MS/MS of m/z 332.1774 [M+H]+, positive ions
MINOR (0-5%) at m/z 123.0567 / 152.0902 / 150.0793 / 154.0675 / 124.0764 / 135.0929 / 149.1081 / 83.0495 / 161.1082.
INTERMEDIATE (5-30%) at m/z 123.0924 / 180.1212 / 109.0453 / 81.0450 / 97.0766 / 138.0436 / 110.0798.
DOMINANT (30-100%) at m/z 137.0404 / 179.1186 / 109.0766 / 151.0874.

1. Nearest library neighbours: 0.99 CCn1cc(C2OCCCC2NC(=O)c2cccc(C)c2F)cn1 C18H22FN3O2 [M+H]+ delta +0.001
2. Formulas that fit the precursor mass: C13H25F4N3S (-1.2 ppm), C18H22FN3O2 (+1.6 ppm), C21H21N3O (+5.0 ppm), C11H27F2N5S2 (+7.6 ppm); 34 CHNOPSFCl formulas within 10 ppm
3. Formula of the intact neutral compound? C18H22FN3O2
4. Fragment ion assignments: 150.0793 C8H10N2O+, 137.0404 C8H6FO+, 109.0453 C7H6F+, 97.0766 C5H9N2+, 81.0450 C4H5N2+
5. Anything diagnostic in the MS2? 109.0453 = fluorobenzyl
6. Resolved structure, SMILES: O=C(NC1CCCOC1c1cnn(CC)c1)c1cc(C)ccc1F
7. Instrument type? Bruker timsTOF Pro 2
8. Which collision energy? 40 eV
9. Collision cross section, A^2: 180.3
